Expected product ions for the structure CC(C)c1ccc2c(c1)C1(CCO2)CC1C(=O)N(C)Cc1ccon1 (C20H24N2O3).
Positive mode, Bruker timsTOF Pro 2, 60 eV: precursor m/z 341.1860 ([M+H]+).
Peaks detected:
质荷比 相对强度 归属
187.076 33 C12H11O2+
169.065 47 C12H9O+
159.081 35 C11H11O+
144.058 70 C10H8O+
141.071 100 C11H9+
131.086 34 C10H11+
115.055 79 C9H7+
91.055 24 C7H7+
CCS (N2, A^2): 180.7
